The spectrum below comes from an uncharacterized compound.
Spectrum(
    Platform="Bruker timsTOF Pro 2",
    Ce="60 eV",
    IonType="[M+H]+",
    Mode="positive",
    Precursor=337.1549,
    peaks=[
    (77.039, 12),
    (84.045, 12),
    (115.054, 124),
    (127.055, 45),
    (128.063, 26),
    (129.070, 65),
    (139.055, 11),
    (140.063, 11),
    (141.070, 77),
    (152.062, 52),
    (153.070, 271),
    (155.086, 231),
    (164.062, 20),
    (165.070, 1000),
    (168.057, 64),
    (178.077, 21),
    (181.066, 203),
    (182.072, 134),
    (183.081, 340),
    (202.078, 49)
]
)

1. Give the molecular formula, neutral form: C20H20N2O3
2. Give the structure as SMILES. CCOc1ccc(C(NC(=O)c2ocnc2C)c2ccccc2)cc1
3. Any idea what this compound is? N-[(4-ethoxyphenyl)(phenyl)methyl]-4-methyl-1,3-oxazole-5-carboxamide
